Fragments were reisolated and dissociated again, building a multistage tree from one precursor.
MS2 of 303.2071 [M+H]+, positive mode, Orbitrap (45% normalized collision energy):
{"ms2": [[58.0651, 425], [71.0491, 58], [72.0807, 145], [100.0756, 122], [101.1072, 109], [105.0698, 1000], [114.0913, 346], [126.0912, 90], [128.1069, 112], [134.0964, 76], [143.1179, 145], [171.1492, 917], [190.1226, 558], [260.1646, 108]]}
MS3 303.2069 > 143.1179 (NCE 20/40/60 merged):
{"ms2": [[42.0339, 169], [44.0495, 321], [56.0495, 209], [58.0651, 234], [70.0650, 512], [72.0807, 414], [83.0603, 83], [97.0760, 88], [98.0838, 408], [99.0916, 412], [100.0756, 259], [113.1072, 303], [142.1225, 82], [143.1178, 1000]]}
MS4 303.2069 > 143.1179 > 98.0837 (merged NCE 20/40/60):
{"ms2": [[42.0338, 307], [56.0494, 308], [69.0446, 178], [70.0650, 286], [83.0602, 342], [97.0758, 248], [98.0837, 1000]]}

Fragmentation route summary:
C18H27N2O2+ -(C11H12O)-> C7H15N2O+ -(C2H5O)-> C5H10N2+
{"formula": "C18H26N2O2", "smiles": "Cc1cccc(CC(=O)N2CCCN(C3CCOC3)CC2)c1"}
